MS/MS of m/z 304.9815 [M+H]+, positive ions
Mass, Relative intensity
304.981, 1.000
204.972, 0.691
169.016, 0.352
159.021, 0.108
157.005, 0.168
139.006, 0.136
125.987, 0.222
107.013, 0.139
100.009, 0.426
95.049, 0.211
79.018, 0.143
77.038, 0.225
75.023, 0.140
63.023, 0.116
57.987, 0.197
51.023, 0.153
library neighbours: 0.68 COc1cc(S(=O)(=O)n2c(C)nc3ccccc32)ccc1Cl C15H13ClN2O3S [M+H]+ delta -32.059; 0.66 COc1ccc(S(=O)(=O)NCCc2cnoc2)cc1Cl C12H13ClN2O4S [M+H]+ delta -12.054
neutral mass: 303.9743
candidate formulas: C9H9N2O4PS2 (+0.3 ppm), C10H9ClN2O3S2 (-0.3 ppm), C13H5ClF4S (+1.8 ppm), C7H10ClFN2O4S2 (-4.1 ppm); 32 CHNOPSFCl formulas within 5 ppm
formula: C10H9ClN2O3S2
fragments: 204.972 C7H6ClO3S+; 125.987 C6H3ClO+; 100.009 C3H4N2S+; 77.038 C6H5+; 75.023 C6H3+
diagnostic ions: 77.038 = phenyl
groups: methoxy, sulfonamide, benzene ring, thiazole, aryl chloride
smiles: COc1cc(S(=O)(=O)Nc2nccs2)ccc1Cl
instrument: Orbitrap ID-X, MSn scans merged into one pseudo-MS2
collision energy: merged NCE 20/30/40/60
